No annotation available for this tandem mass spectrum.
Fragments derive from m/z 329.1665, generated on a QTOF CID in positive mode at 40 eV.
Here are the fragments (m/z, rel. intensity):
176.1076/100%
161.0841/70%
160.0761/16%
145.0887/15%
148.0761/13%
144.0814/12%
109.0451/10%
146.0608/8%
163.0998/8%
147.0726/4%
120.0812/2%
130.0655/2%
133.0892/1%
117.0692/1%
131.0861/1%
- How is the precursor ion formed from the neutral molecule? [M+H]+
- What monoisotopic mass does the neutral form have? 328.1587
- Fragment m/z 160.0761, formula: C10H10NO+
- Loss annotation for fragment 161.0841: C9H11FNO
- Formula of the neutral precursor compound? C19H21FN2O2
- What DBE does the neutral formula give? 10
- What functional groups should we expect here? amide, methoxy, aniline nitrogen, benzene ring, aryl fluoride
- Candidate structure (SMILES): N(CC(=O)NCc1ccc(F)cc1)c1c(OC)ccc2c1CCC2
